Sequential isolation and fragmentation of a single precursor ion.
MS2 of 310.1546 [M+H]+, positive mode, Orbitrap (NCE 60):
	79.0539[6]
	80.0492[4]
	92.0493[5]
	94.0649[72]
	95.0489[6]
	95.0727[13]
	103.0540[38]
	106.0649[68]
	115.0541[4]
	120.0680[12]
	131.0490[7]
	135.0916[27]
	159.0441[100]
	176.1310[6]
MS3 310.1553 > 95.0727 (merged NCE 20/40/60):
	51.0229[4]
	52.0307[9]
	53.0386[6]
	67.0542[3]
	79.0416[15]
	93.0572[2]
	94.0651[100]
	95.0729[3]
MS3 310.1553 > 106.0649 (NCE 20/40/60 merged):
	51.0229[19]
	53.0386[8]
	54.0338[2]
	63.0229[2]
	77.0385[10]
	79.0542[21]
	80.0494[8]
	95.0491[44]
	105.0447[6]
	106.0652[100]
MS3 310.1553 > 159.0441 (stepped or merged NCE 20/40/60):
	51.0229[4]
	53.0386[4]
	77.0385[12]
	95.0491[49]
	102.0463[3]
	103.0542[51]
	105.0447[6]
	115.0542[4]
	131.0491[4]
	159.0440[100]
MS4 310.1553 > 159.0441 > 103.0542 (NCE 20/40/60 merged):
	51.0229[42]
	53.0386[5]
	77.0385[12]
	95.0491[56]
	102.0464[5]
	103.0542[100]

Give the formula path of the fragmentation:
C18H20N3O2+ -(C11H12N2O2)-> C7H8N+
C18H20N3O2+ -(C8H13N3)-> C10H7O2+ -(C2O2)-> C8H7+
Formula	C18H19N3O2
Smiles	Cc1c(C(=O)NCc2cccc(N(C)C)n2)oc2ccccc12
